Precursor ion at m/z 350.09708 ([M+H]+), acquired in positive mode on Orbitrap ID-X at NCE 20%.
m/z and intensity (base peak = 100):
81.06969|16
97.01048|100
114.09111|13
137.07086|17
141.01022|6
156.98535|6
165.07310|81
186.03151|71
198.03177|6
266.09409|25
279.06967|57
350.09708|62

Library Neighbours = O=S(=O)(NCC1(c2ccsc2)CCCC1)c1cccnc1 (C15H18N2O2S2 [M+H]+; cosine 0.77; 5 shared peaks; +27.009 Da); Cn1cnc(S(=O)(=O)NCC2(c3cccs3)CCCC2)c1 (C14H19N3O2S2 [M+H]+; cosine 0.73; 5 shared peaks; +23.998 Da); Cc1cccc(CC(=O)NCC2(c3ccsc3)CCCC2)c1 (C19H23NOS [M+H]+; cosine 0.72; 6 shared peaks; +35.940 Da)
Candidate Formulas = C13H21Cl2N5S (+0.9 ppm), C18H20ClNO2S (-1.5 ppm), C17H9F2N7 (+3.0 ppm), C14H21FNO4PS (-4.3 ppm); 50 CHNOPSFCl formulas within 5 ppm
Formula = C18H20ClNO2S
Fragments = 279.06967 C17H13NOS+, 266.09409 C14H17ClNO2+, 198.03177 C9H9ClNO2+, 186.03151 C8H9ClNO2+, 165.07310 C10H13S+, 141.01022 C7H6ClO+, 97.01048 C5H5S+, 81.06969 C6H9+
Groups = amide; benzene ring; thiophene; aryl chloride
Smiles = O=C(COc1ccc(Cl)cc1)NCC1(c2ccsc2)CCCC1
